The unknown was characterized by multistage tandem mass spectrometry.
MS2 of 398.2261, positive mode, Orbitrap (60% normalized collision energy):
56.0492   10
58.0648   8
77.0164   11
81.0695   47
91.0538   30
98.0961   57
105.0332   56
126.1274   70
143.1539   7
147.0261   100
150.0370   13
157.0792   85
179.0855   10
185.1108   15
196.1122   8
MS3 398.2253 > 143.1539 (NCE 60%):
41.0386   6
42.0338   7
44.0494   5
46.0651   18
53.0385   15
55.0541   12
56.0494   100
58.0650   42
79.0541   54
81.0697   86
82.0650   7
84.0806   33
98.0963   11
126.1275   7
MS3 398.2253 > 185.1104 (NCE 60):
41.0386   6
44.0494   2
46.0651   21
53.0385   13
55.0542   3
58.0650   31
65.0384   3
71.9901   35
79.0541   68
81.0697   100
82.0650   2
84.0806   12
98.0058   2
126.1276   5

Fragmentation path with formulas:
C23H32N3OS+ -(C15H13NOS)-> C8H19N2+
C23H32N3OS+ -(C14H15NO)-> C9H17N2S+
{"adduct": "[M+H]+", "formula": "C23H31N3OS", "smiles": "CN(C)C1CCCCC1NC(=S)NC(c1ccccc1)C(O)c1ccccc1"}
